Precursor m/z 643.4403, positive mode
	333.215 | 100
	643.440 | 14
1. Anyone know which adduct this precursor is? [2M+Na]+
2. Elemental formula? C17H30N2O3
3. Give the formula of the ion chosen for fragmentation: C34H60N4NaO6+
4. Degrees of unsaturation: 4
5. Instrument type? Bruker timsTOF Pro 2
6. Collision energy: 20 eV
7. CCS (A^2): 250.1
